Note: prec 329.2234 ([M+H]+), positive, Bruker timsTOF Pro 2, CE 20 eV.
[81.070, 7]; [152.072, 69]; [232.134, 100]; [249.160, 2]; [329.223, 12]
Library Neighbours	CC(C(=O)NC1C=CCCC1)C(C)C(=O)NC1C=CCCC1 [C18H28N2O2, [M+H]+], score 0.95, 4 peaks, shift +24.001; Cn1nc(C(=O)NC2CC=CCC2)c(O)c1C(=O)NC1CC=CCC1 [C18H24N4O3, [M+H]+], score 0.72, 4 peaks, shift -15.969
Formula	C20H28N2O2
Rdbe	8
Groups	amide
Smiles	O=C(NC1C=CCCC1)C1CC=CCC1C(=O)NC1C=CCCC1
